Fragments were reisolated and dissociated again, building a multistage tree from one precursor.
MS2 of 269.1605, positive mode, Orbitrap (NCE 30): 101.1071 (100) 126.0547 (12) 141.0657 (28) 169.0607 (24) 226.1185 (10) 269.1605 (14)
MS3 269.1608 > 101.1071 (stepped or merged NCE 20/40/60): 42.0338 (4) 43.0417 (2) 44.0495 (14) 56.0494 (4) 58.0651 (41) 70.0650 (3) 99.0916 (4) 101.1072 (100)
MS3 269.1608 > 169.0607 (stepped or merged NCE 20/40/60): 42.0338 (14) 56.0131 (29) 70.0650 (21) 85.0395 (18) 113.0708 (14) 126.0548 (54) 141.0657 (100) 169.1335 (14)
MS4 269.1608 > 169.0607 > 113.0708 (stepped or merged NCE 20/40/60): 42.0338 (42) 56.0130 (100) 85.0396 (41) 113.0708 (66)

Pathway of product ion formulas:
C12H21N4O3+ -(C7H8N2O3)-> C5H13N2+
C12H21N4O3+ -(C5H12N2)-> C7H9N2O3+ -(C2O2)-> C5H9N2O+
adduct	[M+H]+
formula	C12H20N4O3
smiles	C1NC(=O)N(CCCC(=O)N2CCN(C)CC2)C1=O
